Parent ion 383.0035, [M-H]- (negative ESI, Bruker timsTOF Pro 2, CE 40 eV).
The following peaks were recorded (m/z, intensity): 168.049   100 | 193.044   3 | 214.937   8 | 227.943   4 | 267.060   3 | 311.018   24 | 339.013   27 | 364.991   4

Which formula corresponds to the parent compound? C16H14Cl2N2O3S
Best-matching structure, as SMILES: OC(=O)C1CCCCN1C(=O)c1csc(-c2ccc(Cl)c(Cl)c2)n1
Q: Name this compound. (2R)-1-[2-(3,4-dichlorophenyl)-1,3-thiazole-4-carbonyl]piperidine-2-carboxylic acid
